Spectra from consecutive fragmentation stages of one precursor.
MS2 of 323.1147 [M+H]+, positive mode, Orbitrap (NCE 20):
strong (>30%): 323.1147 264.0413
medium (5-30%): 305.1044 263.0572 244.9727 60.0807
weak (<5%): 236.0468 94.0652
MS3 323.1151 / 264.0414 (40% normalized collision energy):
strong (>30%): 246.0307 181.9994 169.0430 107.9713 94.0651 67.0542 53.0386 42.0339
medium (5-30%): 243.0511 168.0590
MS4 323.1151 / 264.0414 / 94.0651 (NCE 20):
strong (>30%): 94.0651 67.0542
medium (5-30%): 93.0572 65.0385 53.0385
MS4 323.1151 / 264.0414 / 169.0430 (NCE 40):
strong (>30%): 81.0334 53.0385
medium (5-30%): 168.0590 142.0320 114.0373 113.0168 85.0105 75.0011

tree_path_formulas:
C12H18F3N4OS+, minus C3H9N gives C9H9F3N3OS+, minus C3HF3N2OS gives C6H8N+
1. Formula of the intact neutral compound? C12H17F3N4OS
2. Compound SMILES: CCCNC(=O)C1CCCN(c2nc(C(F)(F)F)ns2)C1
